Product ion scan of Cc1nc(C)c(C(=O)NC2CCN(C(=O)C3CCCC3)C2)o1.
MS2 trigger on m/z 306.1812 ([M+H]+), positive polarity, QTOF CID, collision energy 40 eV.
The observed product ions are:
210.1239 100 C10H16N3O2+
124.0399 97 C6H6NO2+
69.0702 78 C5H9+
70.0654 53 C4H8N+
96.0450 47 C5H6NO+
164.0823 23 C8H10N3O+
98.0608 18 C5H8NO+
193.0977 13 C10H13N2O2+
